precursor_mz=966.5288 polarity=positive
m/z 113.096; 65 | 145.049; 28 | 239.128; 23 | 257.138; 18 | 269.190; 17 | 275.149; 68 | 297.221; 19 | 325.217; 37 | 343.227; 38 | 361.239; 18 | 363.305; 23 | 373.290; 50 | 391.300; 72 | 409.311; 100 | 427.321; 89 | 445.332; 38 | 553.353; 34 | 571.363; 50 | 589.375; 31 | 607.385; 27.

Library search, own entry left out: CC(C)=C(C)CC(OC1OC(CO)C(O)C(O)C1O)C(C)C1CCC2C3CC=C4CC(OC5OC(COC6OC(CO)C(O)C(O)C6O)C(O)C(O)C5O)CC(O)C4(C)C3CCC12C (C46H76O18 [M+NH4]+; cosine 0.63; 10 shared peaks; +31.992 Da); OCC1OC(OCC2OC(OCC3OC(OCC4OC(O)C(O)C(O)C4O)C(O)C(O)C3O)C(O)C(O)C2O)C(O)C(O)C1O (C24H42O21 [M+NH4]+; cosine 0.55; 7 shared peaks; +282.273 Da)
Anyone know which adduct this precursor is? [M+NH4]+
Formula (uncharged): C46H76O20
Assign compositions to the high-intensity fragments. 607.385 C34H55O9+; 589.375 C34H53O8+; 571.363 C34H51O7+; 445.332 C28H45O4+; 427.321 C28H43O3+; 409.311 C28H41O2+; 145.049 C6H9O4+; 113.096 C7H13O+
Which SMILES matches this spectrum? CC(C)=C(C)CC(O)C(C)C1CCC2C3C4OC4C4(O)CC(OC5OC(CO)C(OC6OC(CO)C(OC7OC(CO)C(O)C(O)C7O)C(O)C6O)C(O)C5O)CC(O)C4(C)C3CCC12C
Which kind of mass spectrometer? Orbitrap ID-X
Which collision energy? NCE 20
